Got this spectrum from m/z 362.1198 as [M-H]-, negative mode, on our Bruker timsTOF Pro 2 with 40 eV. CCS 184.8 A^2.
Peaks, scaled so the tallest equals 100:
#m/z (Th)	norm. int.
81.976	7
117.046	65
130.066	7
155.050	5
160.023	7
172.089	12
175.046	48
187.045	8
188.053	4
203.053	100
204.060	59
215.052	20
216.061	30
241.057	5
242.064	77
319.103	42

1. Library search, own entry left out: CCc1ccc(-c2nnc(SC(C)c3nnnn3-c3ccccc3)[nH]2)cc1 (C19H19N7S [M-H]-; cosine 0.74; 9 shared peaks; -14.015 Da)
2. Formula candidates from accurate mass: C18H17N7S (+1.3 ppm), C17H19ClFN5O (+2.4 ppm), C9H20F3N7O3S (-8.2 ppm), C17H24F3NS2 (-8.7 ppm), C23H16F3N (+9.9 ppm); 93 CHNOPSFCl formulas within 10 ppm
3. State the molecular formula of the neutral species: C18H17N7S
4. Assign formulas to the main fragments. 216.061 C11H10N3S-, 204.060 C10H10N3S-, 203.053 C10H9N3S-, 172.089 C10H10N3-, 155.050 C9H5N3-
5. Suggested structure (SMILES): CCc1ccc(-c2nc(SCc3nnnn3-c3ccccc3)n[nH]2)cc1
6. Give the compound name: 5-({[5-(4-ethylphenyl)-1H-1,2,4-triazol-3-yl]sulfanyl}methyl)-1-phenyl-1H-1,2,3,4-tetrazole
